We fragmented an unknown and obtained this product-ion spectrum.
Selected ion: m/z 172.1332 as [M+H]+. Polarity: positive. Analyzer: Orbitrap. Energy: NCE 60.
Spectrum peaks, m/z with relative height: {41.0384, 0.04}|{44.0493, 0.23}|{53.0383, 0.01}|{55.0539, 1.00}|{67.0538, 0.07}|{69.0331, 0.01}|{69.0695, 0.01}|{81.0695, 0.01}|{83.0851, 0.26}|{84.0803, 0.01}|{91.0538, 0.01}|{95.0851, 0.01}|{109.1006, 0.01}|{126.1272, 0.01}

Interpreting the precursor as [M+H]+ gives M = 172.1332 - 1.0073, i.e. 171.1259 Da.
The 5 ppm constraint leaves C9H17NO2 alone (0.0 ppm, RDBE 2).
Major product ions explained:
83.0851 C6H11+, loss of C3H7NO2
67.0538 C5H7+, loss of C4H11NO2
55.0539 C4H7+, loss of C5H11NO2
44.0493 C2H6N+, loss of C7H12O2
41.0384 C3H5+, loss of C6H13NO2
Structural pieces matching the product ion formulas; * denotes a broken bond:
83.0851 *C1CCCCC1
67.0538 *CCCCC*
Pretty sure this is NC(CC1CCCCC1)C(=O)O - formula checks out as C9H17NO2.
